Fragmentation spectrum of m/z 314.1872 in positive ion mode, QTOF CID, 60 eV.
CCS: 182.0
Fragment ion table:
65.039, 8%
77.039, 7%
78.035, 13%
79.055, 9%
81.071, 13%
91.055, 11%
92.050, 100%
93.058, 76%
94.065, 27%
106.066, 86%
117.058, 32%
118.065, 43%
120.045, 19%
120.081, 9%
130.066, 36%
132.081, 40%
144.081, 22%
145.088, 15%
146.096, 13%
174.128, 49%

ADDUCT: [M+H]+
NEUTRAL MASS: 313.1790
CANDIDATE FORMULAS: C18H23N3O2 (+2.9 ppm), C8H24FN9OS (-3.0 ppm), C13H24ClN7 (+5.6 ppm), C13H29FNO4P (-6.1 ppm), C23H23N (-10.0 ppm); 26 CHNOPSFCl formulas within 10 ppm
FORMULA: C18H23N3O2
FRAGMENTS: 174.128 C12H16N+, 132.081 C9H10N+, 130.066 C9H8N+, 118.065 C8H8N+, 117.058 C8H7N+, 106.066 C7H8N+, 93.058 C6H7N+, 92.050 C6H6N+
SMILES: Cc1cc(CNC(=O)C(c2cccnc2)C2CCCCC2)no1
NAME: 2-cyclohexyl-N-[(5-methyl-1,2-oxazol-3-yl)methyl]-2-(pyridin-3-yl)acetamide
